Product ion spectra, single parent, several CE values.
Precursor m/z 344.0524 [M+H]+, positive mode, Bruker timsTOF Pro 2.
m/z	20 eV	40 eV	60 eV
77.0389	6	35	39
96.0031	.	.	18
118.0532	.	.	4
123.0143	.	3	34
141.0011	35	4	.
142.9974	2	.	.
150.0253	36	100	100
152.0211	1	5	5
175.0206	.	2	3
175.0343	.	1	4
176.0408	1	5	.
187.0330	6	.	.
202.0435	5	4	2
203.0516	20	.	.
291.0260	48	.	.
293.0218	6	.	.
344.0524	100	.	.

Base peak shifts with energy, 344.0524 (C16H14N3O2S2+) first, then 150.0253 (C7H6N2S+) at the top of the ramp.
Molecular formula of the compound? C16H13N3O2S2
Compound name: N-(1,3-benzothiazol-2-yl)-N-(2-cyanoethyl)benzenesulfonamide
Resolved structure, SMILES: N#CCCN(c1nc2ccccc2s1)S(=O)(=O)c1ccccc1
